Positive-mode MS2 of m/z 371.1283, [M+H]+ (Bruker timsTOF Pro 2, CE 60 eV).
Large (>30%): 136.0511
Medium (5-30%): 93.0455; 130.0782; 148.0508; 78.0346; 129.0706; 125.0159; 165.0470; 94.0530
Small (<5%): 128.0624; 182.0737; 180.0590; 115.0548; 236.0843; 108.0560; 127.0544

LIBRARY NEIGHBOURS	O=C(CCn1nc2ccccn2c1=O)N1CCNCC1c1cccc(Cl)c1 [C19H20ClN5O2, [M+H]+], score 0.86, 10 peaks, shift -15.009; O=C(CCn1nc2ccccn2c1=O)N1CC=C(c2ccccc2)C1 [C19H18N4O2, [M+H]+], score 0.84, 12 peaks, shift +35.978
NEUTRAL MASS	370.1197
CANDIDATE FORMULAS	C19H19ClN4O2 (+3.7 ppm), C14H24FO8P (+4.7 ppm), C14H17ClF2N8 (-6.1 ppm), C13H18N6O7 (-7.2 ppm); 117 CHNOPSFCl formulas within 10 ppm
FORMULA	C19H19ClN4O2
SMILES	O=C(CCn1nc2ccccn2c1=O)N1CCC(c2ccc(Cl)cc2)C1
NAME	2-{3-[3-(4-chlorophenyl)pyrrolidin-1-yl]-3-oxopropyl}-2H,3H-[1,2,4]triazolo[4,3-a]pyridin-3-one
